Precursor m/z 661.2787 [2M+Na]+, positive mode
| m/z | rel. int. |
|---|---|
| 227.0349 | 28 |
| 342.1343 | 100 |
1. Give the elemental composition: C15H18FN5O2
2. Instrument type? Bruker timsTOF Pro 2
3. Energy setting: 40 eV
4. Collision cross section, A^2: 246.7
